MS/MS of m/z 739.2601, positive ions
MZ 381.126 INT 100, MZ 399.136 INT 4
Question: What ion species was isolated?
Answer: [2M+Na]+
Question: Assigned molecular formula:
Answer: C19H22N2O3S
Question: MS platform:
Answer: Bruker timsTOF Pro 2
Question: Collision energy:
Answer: 60 eV
Question: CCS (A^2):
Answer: 249.3
